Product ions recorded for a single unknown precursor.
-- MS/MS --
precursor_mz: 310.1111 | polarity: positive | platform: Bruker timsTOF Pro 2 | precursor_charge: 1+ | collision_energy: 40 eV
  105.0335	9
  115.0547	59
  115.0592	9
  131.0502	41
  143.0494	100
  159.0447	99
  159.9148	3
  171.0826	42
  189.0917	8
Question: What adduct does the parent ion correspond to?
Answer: [M+H]+
Question: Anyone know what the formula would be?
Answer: C15H19NO4S
Question: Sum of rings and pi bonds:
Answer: 7
Question: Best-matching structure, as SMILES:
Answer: CCOc1ccc(S(=O)(=O)NCC(C)O)c2ccccc12
